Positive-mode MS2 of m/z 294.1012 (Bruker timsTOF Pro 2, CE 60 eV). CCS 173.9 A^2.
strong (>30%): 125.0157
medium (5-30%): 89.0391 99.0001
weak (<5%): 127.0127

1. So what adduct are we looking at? [M+H]+
2. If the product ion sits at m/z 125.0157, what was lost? C7H11N3O2
3. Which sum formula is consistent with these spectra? C14H16ClN3O2
4. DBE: 8
5. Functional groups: lactam; tertiary amine; benzene ring; piperazine; aryl chloride
6. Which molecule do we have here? 8-[(4-chlorophenyl)methyl]-octahydro-1H-[1,4]diazino[1,2-a]pyrazine-3,4-dione
7. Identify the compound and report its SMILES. O=C1NCC2CN(Cc3ccc(Cl)cc3)CCN2C1=O
